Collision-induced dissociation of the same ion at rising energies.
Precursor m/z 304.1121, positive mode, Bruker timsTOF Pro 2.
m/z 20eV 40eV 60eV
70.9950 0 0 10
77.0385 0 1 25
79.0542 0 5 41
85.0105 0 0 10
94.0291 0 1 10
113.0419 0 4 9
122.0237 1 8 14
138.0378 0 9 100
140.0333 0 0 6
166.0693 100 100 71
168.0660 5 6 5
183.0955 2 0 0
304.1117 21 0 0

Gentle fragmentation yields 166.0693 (C9H12NS+) as the main ion, while stronger fragmentation makes 138.0378 (C7H8NS+) the main ion.
adduct: [M+H]+
fragments: 166.0693 C9H12NS+, 138.0378 C7H8NS+, 122.0237 C6H4NO2+
formula: C15H17N3O2S
smiles: CC(NC(=O)c1ccc(O)nc1)c1nc2c(s1)CCCC2
